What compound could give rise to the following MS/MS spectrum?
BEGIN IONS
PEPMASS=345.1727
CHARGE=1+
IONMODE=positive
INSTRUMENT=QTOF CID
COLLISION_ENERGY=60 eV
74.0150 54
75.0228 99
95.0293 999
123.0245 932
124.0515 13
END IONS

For [M+H]+ the neutral molecule weighs 345.1727 - 1.0073 = 344.1654.
Elemental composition C18H21FN4O2 (+1.7 ppm, RDBE 10), picked from 54 formulas within 10 ppm.
Subformula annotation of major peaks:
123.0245 C7H4FO+, loss of C11H18N4O
95.0293 C6H4F+, loss of C12H18N4O2
75.0228 C6H3+, loss of C12H19FN4O2
Substructures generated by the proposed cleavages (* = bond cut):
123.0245 *C(=O)c1cccc(F)c1
95.0293 *c1cccc(F)c1
75.0228 *c1cccc(*)c1
Match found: C18H21FN4O2 / CCOc1cc(N2CCCN(C(=O)c3cccc(F)c3)CC2)ncn1
